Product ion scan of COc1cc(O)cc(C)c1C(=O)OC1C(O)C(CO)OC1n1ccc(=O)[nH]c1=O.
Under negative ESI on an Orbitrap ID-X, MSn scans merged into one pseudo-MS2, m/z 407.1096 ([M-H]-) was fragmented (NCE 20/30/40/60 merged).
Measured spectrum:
Ion m/z	norm. int. [%]	Ion
407.1068	3
225.0509	3	C9H9N2O5-
181.0503	67	C9H9O4-
137.0607	50	C8H9O2-
122.0372	57	C7H6O2-
111.0198	98	C4H3N2O2-
41.9983	100	CNO-
